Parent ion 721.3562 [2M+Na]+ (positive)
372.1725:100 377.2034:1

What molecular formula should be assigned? C18H27N3O2S
Instrument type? Bruker timsTOF Pro 2
Collision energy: 40 eV
Collision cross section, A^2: 268.2
